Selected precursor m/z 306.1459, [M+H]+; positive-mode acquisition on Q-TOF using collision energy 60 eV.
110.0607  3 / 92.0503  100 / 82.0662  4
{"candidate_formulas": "C18H18F3N (-1.7 ppm), C15H19N3O4 (+3.5 ppm), C11H23F3NO3P (+6.1 ppm), C10H20ClN7O2 (+6.3 ppm); 28 CHNOPSFCl formulas within 10 ppm", "formula": "C15H19N3O4", "precursor_ion": "C15H20N3O4+", "smiles": "CNC(=O)C1CCC(C(=O)O)N(C(=O)c2ncccc2C)C1", "name": "(2S,5S)-5-(methylcarbamoyl)-1-(3-methylpyridine-2-carbonyl)piperidine-2-carboxylic acid"}
